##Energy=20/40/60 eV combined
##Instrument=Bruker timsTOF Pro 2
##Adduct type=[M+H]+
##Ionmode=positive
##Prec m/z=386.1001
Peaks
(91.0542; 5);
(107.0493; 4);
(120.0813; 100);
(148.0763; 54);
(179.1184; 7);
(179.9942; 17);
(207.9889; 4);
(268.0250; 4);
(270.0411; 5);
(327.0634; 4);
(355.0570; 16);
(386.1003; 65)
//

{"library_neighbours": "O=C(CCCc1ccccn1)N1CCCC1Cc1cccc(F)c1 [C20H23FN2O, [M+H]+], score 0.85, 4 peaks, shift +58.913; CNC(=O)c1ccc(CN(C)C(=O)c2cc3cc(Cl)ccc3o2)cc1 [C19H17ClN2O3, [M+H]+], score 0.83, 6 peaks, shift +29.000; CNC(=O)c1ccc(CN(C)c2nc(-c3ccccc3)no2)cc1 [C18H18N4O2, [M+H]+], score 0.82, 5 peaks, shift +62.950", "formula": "C19H19N3O2S2", "fragments": "179.9942 C8H6NS2+, 148.0763 C9H10NO+, 120.0813 C8H10N+", "diagnostic_ions": "91.0542 = benzyl/tropylium", "smiles": "CNC(=O)c1ccc(CN(C)C(=O)Cc2csc(-c3ccsc3)n2)cc1", "name": "N-methyl-4-({N-methyl-2-[2-(thiophen-3-yl)-1,3-thiazol-4-yl]acetamido}methyl)benzamide"}
